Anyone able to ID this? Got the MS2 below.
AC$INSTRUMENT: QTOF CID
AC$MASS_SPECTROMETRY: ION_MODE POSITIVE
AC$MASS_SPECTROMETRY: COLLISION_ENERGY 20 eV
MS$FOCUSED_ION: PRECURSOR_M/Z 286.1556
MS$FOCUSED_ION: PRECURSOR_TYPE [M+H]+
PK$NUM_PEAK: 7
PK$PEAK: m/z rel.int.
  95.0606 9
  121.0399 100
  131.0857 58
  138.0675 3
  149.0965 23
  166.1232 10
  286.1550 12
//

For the [M+H]+ case the neutral comes to 286.1556 - 1.0073 = 285.1483 Da.
Candidates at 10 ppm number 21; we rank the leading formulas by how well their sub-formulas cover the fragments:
C13H20FN3O3 -1.9 ppm, 100%
C16H19N3O2 +2.1 ppm, 100%
C13H23N3O2S -9.7 ppm, 100%
Result: C16H19N3O2 (+2.1 ppm, RDBE 9). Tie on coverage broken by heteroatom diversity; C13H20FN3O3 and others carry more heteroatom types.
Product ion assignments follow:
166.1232 C10H16NO+, loss of C6H4N2O
149.0965 C10H13O+, loss of C6H7N3O
131.0857 C10H11+, loss of C6H9N3O2
121.0399 C6H5N2O+, loss of C10H15NO
95.0606 C5H7N2+, loss of C11H13NO2
Spectrum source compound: O=C(Nc1cccnc1)NC(CCCO)c1ccccc1, C16H19N3O2.
